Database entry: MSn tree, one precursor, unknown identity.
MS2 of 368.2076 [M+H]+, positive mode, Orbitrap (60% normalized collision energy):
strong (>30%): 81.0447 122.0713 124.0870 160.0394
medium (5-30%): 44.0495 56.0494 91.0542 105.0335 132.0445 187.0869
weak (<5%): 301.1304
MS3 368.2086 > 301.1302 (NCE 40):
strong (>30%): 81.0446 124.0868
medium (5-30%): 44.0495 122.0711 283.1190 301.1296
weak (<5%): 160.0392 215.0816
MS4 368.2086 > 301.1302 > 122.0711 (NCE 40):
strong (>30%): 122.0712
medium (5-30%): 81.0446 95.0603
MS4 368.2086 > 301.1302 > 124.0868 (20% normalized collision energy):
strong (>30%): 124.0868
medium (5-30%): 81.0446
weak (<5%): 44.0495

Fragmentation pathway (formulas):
C20H26N5O2+ -(C2H11O2)-> C18H15N5+ -(C12H7N2)-> C6H8N3+
C20H26N5O2+ -(C2H11O2)-> C18H15N5+ -(C12H5N2)-> C6H10N3+
{"formula": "C20H25N5O2", "smiles": "O=C(NCc1ccc(C(=O)N2CCCCC2)cc1)N1CCn2cncc2C1"}
